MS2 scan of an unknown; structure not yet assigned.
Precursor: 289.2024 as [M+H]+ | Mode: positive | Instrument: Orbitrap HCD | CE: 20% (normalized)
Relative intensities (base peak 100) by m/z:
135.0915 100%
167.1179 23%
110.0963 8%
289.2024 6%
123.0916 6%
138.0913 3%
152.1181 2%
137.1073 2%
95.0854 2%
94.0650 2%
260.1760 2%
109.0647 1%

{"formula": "C16H24N4O", "smiles": "Cn1ncc(C2CC2)c1CNC(=O)C1NCC12CCCC2"}
